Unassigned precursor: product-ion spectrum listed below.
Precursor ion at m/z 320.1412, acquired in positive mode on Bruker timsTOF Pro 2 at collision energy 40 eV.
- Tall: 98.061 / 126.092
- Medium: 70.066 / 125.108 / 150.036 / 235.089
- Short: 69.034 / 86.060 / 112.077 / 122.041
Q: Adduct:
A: [M+H]+
Q: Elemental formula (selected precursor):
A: C16H19FN3O3+
Q: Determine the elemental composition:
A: C16H18FN3O3
Q: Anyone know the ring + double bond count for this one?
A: 9
Q: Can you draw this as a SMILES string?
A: N#Cc1ccc(OCC(=O)NCCCN2CCCC2=O)cc1F
Q: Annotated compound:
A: 2-(4-cyano-3-fluorophenoxy)-N-[3-(2-oxopyrrolidin-1-yl)propyl]acetamide
